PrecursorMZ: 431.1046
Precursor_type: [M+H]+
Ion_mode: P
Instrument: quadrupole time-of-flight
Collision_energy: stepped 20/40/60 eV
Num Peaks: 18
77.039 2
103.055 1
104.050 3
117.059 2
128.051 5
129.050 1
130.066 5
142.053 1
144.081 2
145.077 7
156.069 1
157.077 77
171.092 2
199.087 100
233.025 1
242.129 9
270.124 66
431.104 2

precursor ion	C21H21Cl2N4O2+
fragments	270.124 C15H16N3O2+; 242.129 C14H16N3O+; 199.087 C12H11N2O+; 128.051 C9H6N+
formula	C21H20Cl2N4O2
smiles	CN(CC(=O)Nc1c(Cl)cccc1Cl)C(=O)CCc1cnn(-c2ccccc2)c1
